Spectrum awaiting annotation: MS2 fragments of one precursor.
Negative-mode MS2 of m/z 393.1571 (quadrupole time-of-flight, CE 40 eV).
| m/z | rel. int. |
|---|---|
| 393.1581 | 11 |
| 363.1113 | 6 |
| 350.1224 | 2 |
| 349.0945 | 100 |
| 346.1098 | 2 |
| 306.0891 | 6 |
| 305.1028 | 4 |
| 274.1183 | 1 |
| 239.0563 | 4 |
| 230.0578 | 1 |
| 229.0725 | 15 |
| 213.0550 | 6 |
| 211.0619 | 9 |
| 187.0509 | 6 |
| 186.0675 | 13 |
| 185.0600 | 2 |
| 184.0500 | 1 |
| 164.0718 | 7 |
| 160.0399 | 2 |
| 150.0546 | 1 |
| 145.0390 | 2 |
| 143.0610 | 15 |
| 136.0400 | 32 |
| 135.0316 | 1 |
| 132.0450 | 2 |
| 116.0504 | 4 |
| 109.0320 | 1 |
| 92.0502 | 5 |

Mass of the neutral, [M-H]- basis: 393.1571 + 1.0073 = 394.1644 Da
117 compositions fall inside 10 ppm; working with C21H22N4O4 (+0.7 ppm; RDBE 13).
With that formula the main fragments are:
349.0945 C18H13N4O4-, loss of C3H8
229.0725 C11H9N4O2-, loss of C10H12O2
211.0619 C11H7N4O-, loss of C10H14O3
186.0675 C10H8N3O-, loss of C11H13NO3
143.0610 C9H7N2-, loss of C12H14N2O4
Cleavage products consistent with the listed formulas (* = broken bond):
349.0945 *Oc1ccc(CNC(=O)c2cc(C(N)=O)n(-c3ccccc3)n2)cc1O*
229.0725 *NC(=O)c1cc(C(N)=O)n(-c2ccccc2)n1
186.0675 *c1cc(C(N)=O)n(-c2ccccc2)n1
143.0610 *c1cc(*)n(-c2ccccc2)n1
What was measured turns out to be CCOc1cc(CNC(=O)c2cc(C(N)=O)n(-c3ccccc3)n2)ccc1OC, i.e. C21H22N4O4.
